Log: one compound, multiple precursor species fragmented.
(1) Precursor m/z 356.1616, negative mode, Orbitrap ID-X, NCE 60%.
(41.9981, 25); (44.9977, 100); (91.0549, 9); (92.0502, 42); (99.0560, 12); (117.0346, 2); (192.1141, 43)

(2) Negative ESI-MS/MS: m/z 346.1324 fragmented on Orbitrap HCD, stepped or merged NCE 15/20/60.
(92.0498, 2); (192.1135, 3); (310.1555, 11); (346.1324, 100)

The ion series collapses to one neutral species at 311.1634 from 356.1616 as [M+HCOO]-, 311.1630 from 346.1324 as [M+Cl]-.
formula: C18H21N3O2
fragments: from the [M+Cl]- precursor, 310.1555 C18H20N3O2-
smiles: Cc1ccc(C(=O)NCCCNC(=O)Cc2ccccc2)cn1
